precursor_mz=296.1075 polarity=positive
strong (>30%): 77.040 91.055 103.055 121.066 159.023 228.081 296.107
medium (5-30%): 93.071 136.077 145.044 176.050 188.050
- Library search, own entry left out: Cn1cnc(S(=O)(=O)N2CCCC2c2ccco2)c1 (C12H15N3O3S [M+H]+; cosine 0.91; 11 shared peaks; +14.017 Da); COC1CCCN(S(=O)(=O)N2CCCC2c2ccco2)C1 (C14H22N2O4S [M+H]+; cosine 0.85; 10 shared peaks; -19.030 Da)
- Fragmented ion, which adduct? [M+H]+
- Deduce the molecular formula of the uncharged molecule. C13H17N3O3S
- Predicted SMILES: Cc1nc(S(=O)(=O)N2CCCC2c2ccco2)cn1C
- Which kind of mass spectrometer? Bruker timsTOF Pro 2
- Energy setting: 20/40/60 eV combined
- Collision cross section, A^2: 162.1
